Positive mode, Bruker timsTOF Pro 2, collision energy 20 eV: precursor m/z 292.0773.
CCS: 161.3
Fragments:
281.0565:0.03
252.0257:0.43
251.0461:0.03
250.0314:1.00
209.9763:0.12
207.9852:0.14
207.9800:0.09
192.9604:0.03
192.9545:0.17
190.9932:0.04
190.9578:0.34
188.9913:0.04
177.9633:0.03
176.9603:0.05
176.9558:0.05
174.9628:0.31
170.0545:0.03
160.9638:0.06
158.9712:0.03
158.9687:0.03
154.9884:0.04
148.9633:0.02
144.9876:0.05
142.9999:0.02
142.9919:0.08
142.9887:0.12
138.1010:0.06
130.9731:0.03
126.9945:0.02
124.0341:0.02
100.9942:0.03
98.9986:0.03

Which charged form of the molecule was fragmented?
[M+H]+
exact_mass_neutral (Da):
291.0696
Molecular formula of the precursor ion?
C12H19ClNO3S+
Major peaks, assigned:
250.0314 C9H13ClNO3S+; 190.9932 C7H8ClO2S+; 190.9578 C6H4ClO3S+; 174.9628 C6H4ClO2S+; 130.9731 C5H4ClS+
Write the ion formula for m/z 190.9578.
C6H4ClO3S+
Which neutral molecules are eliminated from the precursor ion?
C3H6 (propene) to 250.0314
Molecular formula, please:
C12H18ClNO3S
How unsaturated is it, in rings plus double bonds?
4
Substructure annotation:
sulfonamide, benzene ring, aryl chloride
Canonical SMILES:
CCCNS(=O)(=O)c1cc(Cl)ccc1OCCC
